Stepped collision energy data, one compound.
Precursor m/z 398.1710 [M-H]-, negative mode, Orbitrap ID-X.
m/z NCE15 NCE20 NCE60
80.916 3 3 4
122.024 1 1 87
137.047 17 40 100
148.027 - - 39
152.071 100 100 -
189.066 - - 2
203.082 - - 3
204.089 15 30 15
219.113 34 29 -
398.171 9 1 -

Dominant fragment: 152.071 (C8H10NO2-) at low energy, 137.047 (C7H7NO2-) at high energy.
Give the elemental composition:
C21H25N3O5
Structure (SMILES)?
COc1cccc(NC(=O)Nc2ccc3c(c2)N(C)C(=O)C(C)(C)CO3)c1OC
